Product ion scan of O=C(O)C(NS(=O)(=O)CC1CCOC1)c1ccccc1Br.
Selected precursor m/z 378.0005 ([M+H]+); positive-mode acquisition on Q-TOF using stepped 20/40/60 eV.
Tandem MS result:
	mz 77.0391 intens 2 [C6H5+]
	mz 78.0471 intens 7 [C6H6+]
	mz 83.0501 intens 30 [C5H7O+]
	mz 85.0656 intens 3 [C5H9O+]
	mz 104.0499 intens 2 [C7H6N+]
	mz 106.0420 intens 4 [C7H6O+]
	mz 134.0368 intens 54 [C8H6O2+]
	mz 149.0274 intens 75 [C5H9O3S+]
	mz 154.0784 intens 2
	mz 156.9651 intens 5 [C6H6Br+]
	mz 168.9660 intens 12 [C7H6Br+]
	mz 183.9763 intens 100 [C7H7BrN+]
	mz 212.9555 intens 7 [C8H6BrO2+]
	mz 331.9953 intens 19 [C12H15BrNO3S+]
CCS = 169.3
